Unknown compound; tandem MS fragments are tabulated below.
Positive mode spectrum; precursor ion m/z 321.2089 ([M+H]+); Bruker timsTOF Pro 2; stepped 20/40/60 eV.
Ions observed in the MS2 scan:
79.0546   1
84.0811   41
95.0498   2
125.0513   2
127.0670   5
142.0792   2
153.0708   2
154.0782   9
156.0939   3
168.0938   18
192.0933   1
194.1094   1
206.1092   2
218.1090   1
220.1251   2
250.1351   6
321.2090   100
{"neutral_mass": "320.2012", "precursor_ion": "C17H26FN4O+", "fragments": "250.1351 C13H17FN3O+; 168.0938 C8H11FN3+; 154.0782 C7H9FN3+; 127.0670 C6H8FN2+; 84.0811 C5H10N+", "neutral_losses": "C4H9N (pyrrolidine) to 250.1351", "formula": "C17H25FN4O", "rdbe": "7", "groups": "tertiary amine, aniline nitrogen, pyrrolidine, pyrimidine, aryl fluoride", "name": "rac-4-[(3aR,6aR)-3a-[(pyrrolidin-1-yl)methyl]-hexahydro-1H-furo[3,4-c]pyrrol-5-yl]-6-ethyl-5-fluoropyrimidine", "smiles": "CCc1ncnc(N2CC3COCC3(CN3CCCC3)C2)c1F"}
